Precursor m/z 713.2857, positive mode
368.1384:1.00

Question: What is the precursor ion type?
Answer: [2M+Na]+
Question: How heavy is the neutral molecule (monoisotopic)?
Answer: 345.1477
Question: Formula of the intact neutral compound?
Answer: C21H19N3O2
Question: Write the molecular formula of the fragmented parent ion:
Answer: C42H38N6NaO4+
Question: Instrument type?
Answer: Bruker timsTOF Pro 2
Question: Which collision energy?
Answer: 40 eV
Question: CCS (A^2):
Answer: 277.2
